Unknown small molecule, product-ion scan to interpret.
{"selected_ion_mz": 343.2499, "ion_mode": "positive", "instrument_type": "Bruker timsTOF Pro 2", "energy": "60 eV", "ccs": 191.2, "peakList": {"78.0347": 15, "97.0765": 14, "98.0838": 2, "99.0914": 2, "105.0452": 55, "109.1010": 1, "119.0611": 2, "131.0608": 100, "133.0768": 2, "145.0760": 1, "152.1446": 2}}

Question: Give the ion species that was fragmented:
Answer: [M+H]+
Question: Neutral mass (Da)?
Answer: 342.2420
Question: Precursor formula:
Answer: C20H31N4O+
Question: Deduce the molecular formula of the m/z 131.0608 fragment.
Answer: C8H7N2+
Question: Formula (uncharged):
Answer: C20H30N4O
Question: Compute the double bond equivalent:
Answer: 8
Question: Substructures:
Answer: alcohol, tertiary amine, pyridine, piperazine, imidazole
Question: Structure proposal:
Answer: CC1CCC(O)(CN2CCN(Cc3cn4ccccc4n3)CC2)CC1
